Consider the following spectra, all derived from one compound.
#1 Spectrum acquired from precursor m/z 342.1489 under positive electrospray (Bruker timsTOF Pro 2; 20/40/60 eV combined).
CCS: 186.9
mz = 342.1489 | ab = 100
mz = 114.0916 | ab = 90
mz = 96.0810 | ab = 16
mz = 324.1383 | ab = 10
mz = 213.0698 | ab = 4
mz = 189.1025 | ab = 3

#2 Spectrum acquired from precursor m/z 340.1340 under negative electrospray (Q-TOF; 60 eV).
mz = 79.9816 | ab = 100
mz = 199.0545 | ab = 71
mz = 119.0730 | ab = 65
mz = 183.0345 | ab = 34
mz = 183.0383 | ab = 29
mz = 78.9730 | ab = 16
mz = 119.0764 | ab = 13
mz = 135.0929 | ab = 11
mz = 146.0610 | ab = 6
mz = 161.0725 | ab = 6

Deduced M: 341.1416 from 342.1489 as [M+H]+; 341.1413 from 340.1340 as [M-H]-.
Q: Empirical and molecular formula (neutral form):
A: C15H23N3O4S
Q: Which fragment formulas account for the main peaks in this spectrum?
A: from the [M+H]+ precursor, 324.1383 C15H22N3O3S+, 213.0698 C9H13N2O2S+, 114.0916 C6H12NO+, 96.0810 C6H10N+
Q: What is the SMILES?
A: Cc1cc(S(N)(=O)=O)cc(NC(=O)CN2CCC(O)CC2)c1C
